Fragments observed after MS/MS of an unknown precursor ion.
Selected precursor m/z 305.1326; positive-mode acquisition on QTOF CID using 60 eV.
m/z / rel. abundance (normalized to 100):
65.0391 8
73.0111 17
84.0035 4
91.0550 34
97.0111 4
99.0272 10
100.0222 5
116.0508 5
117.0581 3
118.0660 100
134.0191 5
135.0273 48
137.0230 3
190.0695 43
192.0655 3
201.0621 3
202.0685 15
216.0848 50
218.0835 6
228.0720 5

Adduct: [M+H]+
Formula: C16H20N2O2S
Smiles: COCC(=O)NC(C)c1sc(-c2ccc(C)cc2)nc1C
Name: 2-methoxy-N-{1-[4-methyl-2-(4-methylphenyl)-1,3-thiazol-5-yl]ethyl}acetamide
